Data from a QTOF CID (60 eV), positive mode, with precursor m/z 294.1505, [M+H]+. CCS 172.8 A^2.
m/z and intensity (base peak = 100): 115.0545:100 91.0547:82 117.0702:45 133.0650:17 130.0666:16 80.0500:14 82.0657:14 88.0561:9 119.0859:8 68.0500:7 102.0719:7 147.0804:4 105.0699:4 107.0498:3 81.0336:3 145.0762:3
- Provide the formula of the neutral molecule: C16H20FNO3
- Resolved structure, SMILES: O=C(COc1ccc2c(c1)CCC2)N1CC(F)CC1CO
